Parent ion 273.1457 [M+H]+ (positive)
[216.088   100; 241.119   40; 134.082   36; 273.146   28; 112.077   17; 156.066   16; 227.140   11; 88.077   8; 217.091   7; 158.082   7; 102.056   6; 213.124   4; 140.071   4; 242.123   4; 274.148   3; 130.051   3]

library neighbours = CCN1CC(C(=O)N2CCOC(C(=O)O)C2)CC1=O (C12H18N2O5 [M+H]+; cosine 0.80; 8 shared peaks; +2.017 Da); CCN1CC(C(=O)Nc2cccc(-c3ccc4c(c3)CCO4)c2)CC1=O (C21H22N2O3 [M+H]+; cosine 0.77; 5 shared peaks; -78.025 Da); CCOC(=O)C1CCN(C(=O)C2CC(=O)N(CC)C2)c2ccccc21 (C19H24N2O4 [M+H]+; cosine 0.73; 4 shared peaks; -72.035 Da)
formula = C12H20N2O5
smiles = CCN1CC(C(=O)N(CCOC)CC(=O)O)CC1=O
instrument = Bruker timsTOF Pro 2
collision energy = 20 eV
